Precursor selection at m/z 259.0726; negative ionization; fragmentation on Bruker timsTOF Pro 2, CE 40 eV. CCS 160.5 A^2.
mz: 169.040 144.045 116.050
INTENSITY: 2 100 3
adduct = [M-H]-
candidate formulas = C13H12N2O4 (+0.7 ppm), C13H18ClFS (-1.2 ppm), C14H8N6 (-4.5 ppm), C8H12F4N2O3 (+5.7 ppm); 27 CHNOPSFCl formulas within 10 ppm
formula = C13H12N2O4
groups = carboxylic acid; amide; benzene ring; pyridine
name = 3-[(1-oxo-1,2-dihydroisoquinolin-3-yl)formamido]propanoic acid
smiles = O=C(O)CCNC(=O)c1cc2ccccc2c(=O)[nH]1
